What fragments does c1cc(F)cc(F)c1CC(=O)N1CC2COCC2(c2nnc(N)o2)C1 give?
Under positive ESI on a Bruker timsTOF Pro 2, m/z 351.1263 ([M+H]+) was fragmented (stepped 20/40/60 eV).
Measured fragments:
strong (>30%): 127.036 [C7H5F2+] 197.104 351.128 [C16H17F2N4O3+]
medium (5-30%): 154.062 [C6H8N3O2+] 154.099
weak (<5%): 86.035 [C2H4N3O+] 180.077
